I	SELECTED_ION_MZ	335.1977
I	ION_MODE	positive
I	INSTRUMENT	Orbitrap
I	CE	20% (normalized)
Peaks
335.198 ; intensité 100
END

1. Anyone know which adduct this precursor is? [M+H]+
2. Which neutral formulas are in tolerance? C11H23F5N6 (0.0 ppm), C19H22N6 (-0.5 ppm), C21H25F3 (-1.2 ppm), C16H31FN2S2 (-2.5 ppm), C8H25ClF2N10 (-4.8 ppm); 14 CHNOPSFCl formulas within 5 ppm
3. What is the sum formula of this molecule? C19H22N6
4. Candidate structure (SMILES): c1ccc(N2CCN(c3c4c(nc5ncnn35)CCCC4)CC2)cc1
